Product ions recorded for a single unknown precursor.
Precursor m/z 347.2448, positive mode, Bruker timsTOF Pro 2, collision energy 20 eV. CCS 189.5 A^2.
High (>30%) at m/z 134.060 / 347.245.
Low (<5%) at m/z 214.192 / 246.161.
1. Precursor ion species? [M+H]+
2. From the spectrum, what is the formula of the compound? C19H30N4O2
3. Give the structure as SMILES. CCN(CC)C(=O)CN1CCC(NC(=O)CCc2ccccn2)CC1
